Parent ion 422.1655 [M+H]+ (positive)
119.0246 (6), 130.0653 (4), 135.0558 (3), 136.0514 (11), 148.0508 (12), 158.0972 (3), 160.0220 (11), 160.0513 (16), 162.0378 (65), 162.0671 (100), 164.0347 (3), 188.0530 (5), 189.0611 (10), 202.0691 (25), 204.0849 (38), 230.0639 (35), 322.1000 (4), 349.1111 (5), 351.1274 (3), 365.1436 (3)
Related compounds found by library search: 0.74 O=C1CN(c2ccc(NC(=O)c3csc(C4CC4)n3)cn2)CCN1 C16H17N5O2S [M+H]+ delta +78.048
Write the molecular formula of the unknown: C22H23N5O2S
Resolved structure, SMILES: CC(C)c1ccc(-c2nc(C(=O)Nc3ccc(N4CCNC(=O)C4)nc3)cs2)cc1
Compound: N-[6-(3-oxopiperazin-1-yl)pyridin-3-yl]-2-[4-(propan-2-yl)phenyl]-1,3-thiazole-4-carboxamide
Instrument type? Bruker timsTOF Pro 2
Energy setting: 60 eV
Collision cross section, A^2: 221.2
